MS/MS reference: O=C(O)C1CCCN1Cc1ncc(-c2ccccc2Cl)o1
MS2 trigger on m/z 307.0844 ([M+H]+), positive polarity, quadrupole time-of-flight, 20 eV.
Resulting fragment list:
+++ above 30% of base peak	192.021 [C10H7ClNO+] 128.071 [C6H10NO2+] 261.079 [C14H14ClN2O+]
++ 5-30%	307.085 [C15H16ClN2O3+] 137.016
+ below 5%	100.077 [C5H10NO+]
